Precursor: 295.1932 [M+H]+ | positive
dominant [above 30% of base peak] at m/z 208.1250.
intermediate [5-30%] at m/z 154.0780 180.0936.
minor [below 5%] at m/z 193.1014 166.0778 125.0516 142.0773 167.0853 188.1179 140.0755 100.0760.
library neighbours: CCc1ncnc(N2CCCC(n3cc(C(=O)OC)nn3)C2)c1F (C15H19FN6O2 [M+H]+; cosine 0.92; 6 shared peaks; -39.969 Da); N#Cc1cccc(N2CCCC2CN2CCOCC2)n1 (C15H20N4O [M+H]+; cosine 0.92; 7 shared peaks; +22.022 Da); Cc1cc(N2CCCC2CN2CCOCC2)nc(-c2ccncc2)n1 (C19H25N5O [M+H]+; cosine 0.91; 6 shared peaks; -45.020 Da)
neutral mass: 294.1856
candidate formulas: C15H23FN4O (+1.1 ppm), C15H31FS2 (+2.7 ppm), C16H32Cl2 (-7.4 ppm); 14 CHNOPSFCl formulas within 10 ppm
formula: C15H23FN4O
neutral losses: C4H9NO (morpholine) to 208.1250
smiles: Fc1c(CC)ncnc1N1CCCC1CN1CCOCC1
instrument: Bruker timsTOF Pro 2
collision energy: 40 eV
ccs: 166.3
